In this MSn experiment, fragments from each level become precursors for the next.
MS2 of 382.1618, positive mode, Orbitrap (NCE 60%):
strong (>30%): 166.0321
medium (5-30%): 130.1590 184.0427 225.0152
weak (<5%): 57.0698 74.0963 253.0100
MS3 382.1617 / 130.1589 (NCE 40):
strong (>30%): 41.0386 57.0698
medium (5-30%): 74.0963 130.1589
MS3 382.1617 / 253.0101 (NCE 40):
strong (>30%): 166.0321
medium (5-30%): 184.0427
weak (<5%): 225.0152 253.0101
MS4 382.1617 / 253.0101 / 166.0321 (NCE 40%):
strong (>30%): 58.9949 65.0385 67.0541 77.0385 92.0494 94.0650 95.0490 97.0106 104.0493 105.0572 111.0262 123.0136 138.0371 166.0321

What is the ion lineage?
C18H28N3O2S2+, minus C10H8N2O2S2 gives C8H20N+
C18H28N3O2S2+, minus C8H19N gives C10H9N2O2S2+
ADDUCT	[M+H]+
FORMULA	C18H27N3O2S2
SMILES	CCCCN(CCCC)C(=O)CSc1nc2sc(C)c(C)c2c(=O)[nH]1
